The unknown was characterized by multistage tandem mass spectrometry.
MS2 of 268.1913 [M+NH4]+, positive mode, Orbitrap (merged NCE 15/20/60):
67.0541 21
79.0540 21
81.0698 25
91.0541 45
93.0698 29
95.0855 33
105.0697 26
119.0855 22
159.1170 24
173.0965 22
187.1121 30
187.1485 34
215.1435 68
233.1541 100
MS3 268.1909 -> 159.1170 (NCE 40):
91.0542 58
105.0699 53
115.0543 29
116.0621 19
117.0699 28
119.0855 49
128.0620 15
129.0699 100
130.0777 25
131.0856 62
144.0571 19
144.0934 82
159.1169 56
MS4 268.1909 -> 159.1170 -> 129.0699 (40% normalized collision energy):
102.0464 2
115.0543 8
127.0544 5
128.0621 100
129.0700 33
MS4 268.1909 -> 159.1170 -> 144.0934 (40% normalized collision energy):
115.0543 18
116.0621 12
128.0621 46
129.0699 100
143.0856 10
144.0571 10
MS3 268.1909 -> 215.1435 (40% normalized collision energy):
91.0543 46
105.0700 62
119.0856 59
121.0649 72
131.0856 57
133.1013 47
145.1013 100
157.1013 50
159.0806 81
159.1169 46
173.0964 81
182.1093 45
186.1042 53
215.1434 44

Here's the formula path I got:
C15H26NO3+ -(C3H11NO3)-> C12H15+ -(C2H6)-> C10H9+
C15H26NO3+ -(C3H11NO3)-> C12H15+ -(CH3)-> C11H12+
C15H26NO3+ -(H7NO2)-> C15H19O+
FORMULA: C15H22O3
CLASS: Terpene lactones
SMILES: CC(=CCCC(C)(O)C=C)C1CC=C(C)C(=O)O1
